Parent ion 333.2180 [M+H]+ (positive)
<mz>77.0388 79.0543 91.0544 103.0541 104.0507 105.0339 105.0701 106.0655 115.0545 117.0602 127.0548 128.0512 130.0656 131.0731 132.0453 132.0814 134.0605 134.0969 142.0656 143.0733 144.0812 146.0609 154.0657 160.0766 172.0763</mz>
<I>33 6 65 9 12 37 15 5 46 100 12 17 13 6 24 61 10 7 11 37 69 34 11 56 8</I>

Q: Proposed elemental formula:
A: C19H28N2O3
Q: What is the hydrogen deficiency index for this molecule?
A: 7
Q: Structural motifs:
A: amide; alcohol; aniline nitrogen; benzene ring; morpholine
Q: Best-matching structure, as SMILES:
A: O=C(NC(CCO)C1CCCC1)c1ccccc1N1CCOCC1
Q: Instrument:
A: Bruker timsTOF Pro 2
Q: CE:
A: 60 eV
Q: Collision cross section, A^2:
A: 182.4
